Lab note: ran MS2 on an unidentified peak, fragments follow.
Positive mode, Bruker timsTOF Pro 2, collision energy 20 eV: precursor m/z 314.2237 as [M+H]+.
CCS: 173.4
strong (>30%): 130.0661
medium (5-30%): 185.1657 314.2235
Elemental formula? C19H27N3O
SMILES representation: C1COCC1CN1CCC(NCc2cccc3[nH]ccc23)CC1
